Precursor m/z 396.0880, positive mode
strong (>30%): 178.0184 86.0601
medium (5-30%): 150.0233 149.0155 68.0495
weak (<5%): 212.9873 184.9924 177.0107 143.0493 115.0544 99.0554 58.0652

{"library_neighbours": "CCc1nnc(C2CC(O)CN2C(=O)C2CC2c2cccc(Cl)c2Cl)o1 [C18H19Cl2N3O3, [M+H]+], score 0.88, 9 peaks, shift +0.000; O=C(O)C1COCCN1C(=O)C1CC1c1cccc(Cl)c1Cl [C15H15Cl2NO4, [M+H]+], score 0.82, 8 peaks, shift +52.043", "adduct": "[M+H]+", "candidate_formulas": "C13H16ClF2N5O5 (-0.2 ppm), C18H19Cl2N3O3 (+1.0 ppm), C15H15FN5O5P (+3.1 ppm), C9H24Cl2N7O2PS (-5.0 ppm); 87 CHNOPSFCl formulas within 5 ppm", "formula": "C18H19Cl2N3O3", "fragments": "150.0233 C9H7Cl+, 149.0155 C9H6Cl+, 115.0544 C9H7+, 99.0554 C4H7N2O+, 86.0601 C4H8NO+, 68.0495 C4H6N+", "smiles": "CCc1nnc(C2CC(O)CN2C(=O)C2CC2c2ccc(Cl)cc2Cl)o1", "name": "(3R,5R)-1-[2-(2,4-dichlorophenyl)cyclopropanecarbonyl]-5-(5-ethyl-1,3,4-oxadiazol-2-yl)pyrrolidin-3-ol", "instrument": "Orbitrap ID-X", "collision_energy": "NCE 60%"}
